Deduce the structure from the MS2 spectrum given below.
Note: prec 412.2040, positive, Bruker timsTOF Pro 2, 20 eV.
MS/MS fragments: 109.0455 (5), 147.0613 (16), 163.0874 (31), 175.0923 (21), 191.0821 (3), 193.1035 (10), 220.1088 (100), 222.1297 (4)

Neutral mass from [M+H]+: 412.2040 - 1.0073 = 411.1967 Da.
We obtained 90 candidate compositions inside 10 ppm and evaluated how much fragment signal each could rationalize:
C16H26FN9OS +0.5 ppm, 100%
C20H27F2N3O4 -0.6 ppm, 100%
C21H31FNO4P -1.8 ppm, 100%
C23H26FN3O3 +2.2 ppm, 100%
Coverage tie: C23H26FN3O3 and C20H27F2N3O4. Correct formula C23H26FN3O3, mass error +2.2 ppm, RDBE 12.
My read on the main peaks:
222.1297 C13H17FNO+, loss of C10H10N2O2
193.1035 C12H14FO+, loss of C11H13N3O2
175.0923 C12H12F+, loss of C11H15N3O3
147.0613 C10H8F+, loss of C13H19N3O3
109.0455 C7H6F+, loss of C16H21N3O3; fluorobenzyl
Structural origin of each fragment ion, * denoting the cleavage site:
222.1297 *CNC1(Cc2ccc(F)cc2)CCOCC1
193.1035 *C1(Cc2ccc(F)cc2)CCOCC1
109.0455 *Cc1ccc(F)cc1
Structure: COc1cc(-c2noc(CNC3(Cc4ccc(F)cc4)CCOCC3)n2)ccc1C (C23H26FN3O3).
